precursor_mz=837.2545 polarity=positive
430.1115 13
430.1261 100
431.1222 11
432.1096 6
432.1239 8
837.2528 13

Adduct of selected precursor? [2M+Na]+. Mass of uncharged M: 407.1337. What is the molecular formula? C19H25N3O3S2. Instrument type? Bruker timsTOF Pro 2. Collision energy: 20 eV. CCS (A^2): 276.5.
